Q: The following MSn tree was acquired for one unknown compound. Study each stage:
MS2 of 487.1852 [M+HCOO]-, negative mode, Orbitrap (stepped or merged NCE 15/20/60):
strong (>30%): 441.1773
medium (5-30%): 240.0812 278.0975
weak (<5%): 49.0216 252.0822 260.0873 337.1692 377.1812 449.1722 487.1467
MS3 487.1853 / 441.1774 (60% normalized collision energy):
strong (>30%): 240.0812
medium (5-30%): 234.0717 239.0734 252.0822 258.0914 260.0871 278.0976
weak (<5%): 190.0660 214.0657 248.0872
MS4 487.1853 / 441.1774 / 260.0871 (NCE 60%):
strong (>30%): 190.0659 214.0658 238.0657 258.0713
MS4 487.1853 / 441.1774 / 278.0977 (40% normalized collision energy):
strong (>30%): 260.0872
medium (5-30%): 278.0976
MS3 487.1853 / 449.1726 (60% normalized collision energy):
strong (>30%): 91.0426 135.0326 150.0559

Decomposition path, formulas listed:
C26H26F3N2O4-, minus CH2O2 gives C25H24F3N2O2-, minus C7H13F2NO2 gives C18H11FN-
C26H26F3N2O4-, minus C3H2 gives C23H24F3N2O4-
Question: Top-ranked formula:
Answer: C25H25F3N2O2
Question: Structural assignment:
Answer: C1(c2c(F)cc(C=CC(=O)O)cc2F)c2[nH]c3ccccc3c2CC(C)N1CC(C)(C)F
